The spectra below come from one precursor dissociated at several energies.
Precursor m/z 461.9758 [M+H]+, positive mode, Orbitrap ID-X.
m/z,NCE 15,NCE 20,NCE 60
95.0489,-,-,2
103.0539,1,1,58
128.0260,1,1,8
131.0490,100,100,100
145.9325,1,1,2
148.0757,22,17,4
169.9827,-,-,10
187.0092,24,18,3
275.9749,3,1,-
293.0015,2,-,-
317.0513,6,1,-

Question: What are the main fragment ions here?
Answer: 187.0092 C7H8ClN2S+, 148.0757 C9H10NO+, 131.0490 C9H7O+, 103.0539 C8H7+
Question: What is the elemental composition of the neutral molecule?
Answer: C18H15Cl4N3OS
Question: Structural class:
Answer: Cinnamic acid amides
Question: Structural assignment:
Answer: O=C(C=Cc1ccccc1)NC(NC(=S)Nc1ccc(Cl)cc1)C(Cl)(Cl)Cl
